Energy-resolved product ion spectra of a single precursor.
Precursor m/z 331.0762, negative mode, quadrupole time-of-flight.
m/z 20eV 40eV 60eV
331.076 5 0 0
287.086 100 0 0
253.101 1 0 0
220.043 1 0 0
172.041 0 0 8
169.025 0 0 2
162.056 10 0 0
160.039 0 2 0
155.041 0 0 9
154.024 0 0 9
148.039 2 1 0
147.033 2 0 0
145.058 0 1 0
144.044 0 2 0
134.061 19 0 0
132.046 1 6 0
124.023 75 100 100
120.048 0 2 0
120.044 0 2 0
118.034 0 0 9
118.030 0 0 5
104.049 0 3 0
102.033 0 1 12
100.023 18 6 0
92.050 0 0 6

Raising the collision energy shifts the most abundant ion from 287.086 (C15H15N2O2S-) to 124.023 (C6H6NS-).
1. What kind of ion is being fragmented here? [M-H]-
2. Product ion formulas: 287.086 C15H15N2O2S-; 162.056 C9H8NO2-; 134.061 C8H8NO-; 124.023 C6H6NS-; 102.033 C7H4N-
3. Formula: C16H16N2O4S
4. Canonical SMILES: COc1cc(CNC(=O)c2csc(C3CC3)n2)ccc1C(=O)O
5. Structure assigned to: 4-{[(2-cyclopropyl-1,3-thiazol-4-yl)formamido]methyl}-2-methoxybenzoic acid
